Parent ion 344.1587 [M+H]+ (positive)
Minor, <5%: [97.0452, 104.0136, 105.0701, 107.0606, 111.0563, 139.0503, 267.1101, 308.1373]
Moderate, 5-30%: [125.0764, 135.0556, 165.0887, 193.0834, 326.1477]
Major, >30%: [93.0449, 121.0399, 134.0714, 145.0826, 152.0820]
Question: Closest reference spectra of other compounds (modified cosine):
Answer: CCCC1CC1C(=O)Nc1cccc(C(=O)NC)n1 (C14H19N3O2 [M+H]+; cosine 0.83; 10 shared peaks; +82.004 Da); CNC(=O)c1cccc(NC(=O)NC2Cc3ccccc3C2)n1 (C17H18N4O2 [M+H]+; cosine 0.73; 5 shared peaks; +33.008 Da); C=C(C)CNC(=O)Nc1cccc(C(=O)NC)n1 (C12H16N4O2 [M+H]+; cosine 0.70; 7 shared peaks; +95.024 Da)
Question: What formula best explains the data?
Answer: C16H20F3N3O2
Question: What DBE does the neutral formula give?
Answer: 7
Question: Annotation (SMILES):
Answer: CNC(=O)c1cccc(NC(=O)CC2CCC(C(F)(F)F)CC2)n1
Question: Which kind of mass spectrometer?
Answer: Bruker timsTOF Pro 2
Question: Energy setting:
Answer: 40 eV
Question: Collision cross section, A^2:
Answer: 183.2
